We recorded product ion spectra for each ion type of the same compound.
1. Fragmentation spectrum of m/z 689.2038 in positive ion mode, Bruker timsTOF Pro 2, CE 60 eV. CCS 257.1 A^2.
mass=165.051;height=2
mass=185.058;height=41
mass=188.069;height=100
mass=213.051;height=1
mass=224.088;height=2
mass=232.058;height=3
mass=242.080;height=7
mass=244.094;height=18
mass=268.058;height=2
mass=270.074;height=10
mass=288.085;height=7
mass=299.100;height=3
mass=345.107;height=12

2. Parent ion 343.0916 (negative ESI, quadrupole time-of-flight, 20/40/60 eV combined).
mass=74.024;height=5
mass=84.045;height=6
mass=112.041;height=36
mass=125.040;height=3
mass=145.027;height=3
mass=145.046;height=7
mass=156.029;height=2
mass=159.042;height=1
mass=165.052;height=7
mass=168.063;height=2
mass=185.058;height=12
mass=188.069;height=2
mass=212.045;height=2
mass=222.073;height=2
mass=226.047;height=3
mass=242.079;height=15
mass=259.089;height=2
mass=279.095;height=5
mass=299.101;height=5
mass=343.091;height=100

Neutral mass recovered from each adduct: 344.0983 from 689.2038 as [2M+H]+, 344.0989 from 343.0916 as [M-H]-.
- Proposed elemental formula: C15H15F3N2O4
- Formula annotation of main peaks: from the [M-H]- precursor, 242.079 C12H11F3NO-, 185.058 C10H8F3-, 165.052 C10H7F2-, 112.041 C5H6NO2-, 84.045 C4H6NO-
- 2D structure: O=C(NCC(=O)O)C1CC(=O)N(C)C1c1ccc(C(F)(F)F)cc1
- Annotated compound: 2-({1-methyl-5-oxo-2-[4-(trifluoromethyl)phenyl]pyrrolidin-3-yl}formamido)acetic acid
